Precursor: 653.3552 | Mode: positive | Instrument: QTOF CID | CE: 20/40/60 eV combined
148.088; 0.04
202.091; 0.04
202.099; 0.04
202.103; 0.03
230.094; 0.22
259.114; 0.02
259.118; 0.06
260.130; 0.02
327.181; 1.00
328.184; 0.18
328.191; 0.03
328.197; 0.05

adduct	[2M+H]+
formula	C18H22N4O2
groups	amide, lactam, benzene ring, imidazole
smiles	Cc1nc2cc(NC(=O)C3CC(=O)N(C4CCCC4)C3)ccc2[nH]1
